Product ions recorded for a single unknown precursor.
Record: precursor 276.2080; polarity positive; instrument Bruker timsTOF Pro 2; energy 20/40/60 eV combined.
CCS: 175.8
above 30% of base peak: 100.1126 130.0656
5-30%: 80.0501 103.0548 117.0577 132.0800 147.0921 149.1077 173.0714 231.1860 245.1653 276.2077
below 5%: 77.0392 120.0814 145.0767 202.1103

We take [M+H]+, so the intact neutral weighs 276.2080 - 1.0073 = 275.2007 Da.
Candidate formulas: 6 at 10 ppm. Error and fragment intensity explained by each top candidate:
C13H26FN3O2 -0.7 ppm, 32%
C16H25N3O +3.5 ppm, 88%
C9H22FN9 +9.1 ppm, 50%
Since C16H25N3O explains more fragment intensity than any rival, it was chosen (+3.5 ppm, RDBE 6).
Fragments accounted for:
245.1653 C15H21N2O+, loss of methylamine (CH5N)
149.1077 C9H13N2+, loss of C7H13NO
132.0800 C9H10N+, loss of C7H16N2O
130.0656 C9H8N+, loss of C7H18N2O
100.1126 C6H14N+, loss of C10H12N2O
Annotation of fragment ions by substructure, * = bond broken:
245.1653 *C(CC(C)C)C(=O)NC(c1ccncc1)C1CC1
149.1077 *NC(c1ccncc1)C1CC1
132.0800 *C(c1ccncc1)C1CC1
130.0656 *C(c1ccncc1)C1CC1
Identified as CNC(CC(C)C)C(=O)NC(c1ccncc1)C1CC1 (molecular formula C16H25N3O).
